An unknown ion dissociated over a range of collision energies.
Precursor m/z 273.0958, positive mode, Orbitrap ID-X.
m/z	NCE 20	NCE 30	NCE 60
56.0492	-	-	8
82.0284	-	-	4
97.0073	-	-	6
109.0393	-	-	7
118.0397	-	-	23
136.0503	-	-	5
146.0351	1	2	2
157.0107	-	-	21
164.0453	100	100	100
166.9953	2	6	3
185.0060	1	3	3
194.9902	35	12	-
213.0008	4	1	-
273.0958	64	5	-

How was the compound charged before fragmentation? [M+H]+. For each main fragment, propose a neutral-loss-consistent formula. 118.0397 C6H4N3+. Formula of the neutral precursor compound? C11H11F3N4O. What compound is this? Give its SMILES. CCN(CC(F)(F)F)C(=O)c1cn2cccnc2n1.
